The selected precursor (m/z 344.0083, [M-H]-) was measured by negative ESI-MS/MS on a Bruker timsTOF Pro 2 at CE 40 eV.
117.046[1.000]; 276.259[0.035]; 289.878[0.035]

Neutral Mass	345.0147
Formula	C12H16BrN3O2S
Precursor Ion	C12H15BrN3O2S-
Smiles	CN1CC(CCNC(=O)Nc2cscc2Br)CC1=O
